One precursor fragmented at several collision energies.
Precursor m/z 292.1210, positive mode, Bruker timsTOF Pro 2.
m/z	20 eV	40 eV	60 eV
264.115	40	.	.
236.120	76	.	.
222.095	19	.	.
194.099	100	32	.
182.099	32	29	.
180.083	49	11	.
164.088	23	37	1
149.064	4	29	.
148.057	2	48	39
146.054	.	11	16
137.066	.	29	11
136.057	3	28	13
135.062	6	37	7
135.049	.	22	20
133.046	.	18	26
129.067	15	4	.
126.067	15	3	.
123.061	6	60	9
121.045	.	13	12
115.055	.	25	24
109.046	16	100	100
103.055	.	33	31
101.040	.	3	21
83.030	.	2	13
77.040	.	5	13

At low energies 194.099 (C11H13FNO+) dominates the spectrum; 109.046 (C7H6F+) does so at high energies.
adduct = [M+H]+
formula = C13H14FN5O2
smiles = O=C(Cn1cnnn1)N1CCOC(c2ccc(F)cc2)C1
